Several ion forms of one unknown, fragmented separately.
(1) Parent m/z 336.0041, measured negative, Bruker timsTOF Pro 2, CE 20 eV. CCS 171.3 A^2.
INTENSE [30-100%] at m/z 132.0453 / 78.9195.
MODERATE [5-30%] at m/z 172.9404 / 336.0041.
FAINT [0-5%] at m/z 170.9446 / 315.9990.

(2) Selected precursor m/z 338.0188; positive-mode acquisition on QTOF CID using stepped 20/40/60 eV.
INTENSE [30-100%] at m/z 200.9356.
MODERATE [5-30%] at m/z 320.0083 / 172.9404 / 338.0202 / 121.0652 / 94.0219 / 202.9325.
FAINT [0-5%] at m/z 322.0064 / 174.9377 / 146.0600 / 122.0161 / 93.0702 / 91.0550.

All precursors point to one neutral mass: 337.0114 from 336.0041 as [M-H]-, 337.0115 from 338.0188 as [M+H]+.
- State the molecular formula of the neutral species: C15H13BrFNO2
- Fragment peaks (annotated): from the [M-H]- precursor, 172.9404 C6H3BrF-, 132.0453 C8H6NO-, 78.9195 Br-
- Suggested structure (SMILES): c1(CCO)ccc(NC(=O)c2c(F)cccc2Br)cc1
